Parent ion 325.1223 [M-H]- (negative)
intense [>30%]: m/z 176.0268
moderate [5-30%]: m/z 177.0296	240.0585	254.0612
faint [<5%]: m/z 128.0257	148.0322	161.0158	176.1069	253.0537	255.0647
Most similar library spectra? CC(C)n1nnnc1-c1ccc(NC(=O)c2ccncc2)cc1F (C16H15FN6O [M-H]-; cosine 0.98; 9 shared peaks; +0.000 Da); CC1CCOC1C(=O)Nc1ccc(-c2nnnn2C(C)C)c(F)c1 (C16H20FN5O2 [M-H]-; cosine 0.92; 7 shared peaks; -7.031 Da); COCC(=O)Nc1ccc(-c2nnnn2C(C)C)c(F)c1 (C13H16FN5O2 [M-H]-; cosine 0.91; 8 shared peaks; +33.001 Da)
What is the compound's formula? C16H15FN6O
Notes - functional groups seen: amide, benzene ring, pyridine, aryl fluoride
Output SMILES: CC(C)n1nnnc1-c1ccc(NC(=O)c2cccnc2)cc1F
Instrument: Bruker timsTOF Pro 2
Collision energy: 40 eV
Collision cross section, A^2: 179.9
